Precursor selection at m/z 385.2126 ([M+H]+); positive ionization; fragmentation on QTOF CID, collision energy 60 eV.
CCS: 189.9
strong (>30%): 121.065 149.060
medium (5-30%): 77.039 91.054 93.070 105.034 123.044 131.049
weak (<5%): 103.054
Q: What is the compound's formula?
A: C22H28N2O4
Q: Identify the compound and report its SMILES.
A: COc1ccc(C(CNCc2ccc3c(c2)OCCO3)N2CCOCC2)cc1
